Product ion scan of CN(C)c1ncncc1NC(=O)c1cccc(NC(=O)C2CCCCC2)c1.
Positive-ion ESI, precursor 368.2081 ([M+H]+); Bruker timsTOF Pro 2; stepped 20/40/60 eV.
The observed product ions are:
Peak: 83.087 / 11 "C6H11+"
Peak: 92.050 / 4 "C6H6N+"
Peak: 111.081 / 3 "C7H11O+"
Peak: 120.045 / 4 "C7H6NO+"
Peak: 202.124 / 4 "C13H16NO+"
Peak: 230.119 / 76 "C14H16NO2+"
Peak: 368.210 / 100 "C20H26N5O2+"
CCS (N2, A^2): 199.0
